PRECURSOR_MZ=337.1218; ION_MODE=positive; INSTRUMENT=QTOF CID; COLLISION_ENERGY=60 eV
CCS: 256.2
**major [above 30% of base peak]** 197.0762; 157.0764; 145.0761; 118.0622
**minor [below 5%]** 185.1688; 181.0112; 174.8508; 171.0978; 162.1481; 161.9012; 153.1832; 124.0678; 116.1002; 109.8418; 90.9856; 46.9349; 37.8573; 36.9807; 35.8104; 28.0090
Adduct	[M+H]+
Neutral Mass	336.1144
Precursor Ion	C16H21N2O4S+
Fragments	157.0764 C10H9N2+, 145.0761 C9H9N2+, 90.9856 C2H3O2S+
Formula	C16H20N2O4S
Rdbe	8
Groups	methoxy; aniline nitrogen; sulfonamide; benzene ring
Smiles	COC(CS(=O)(=O)Nc1cccc(-c2ncco2)c1C)C1CC1
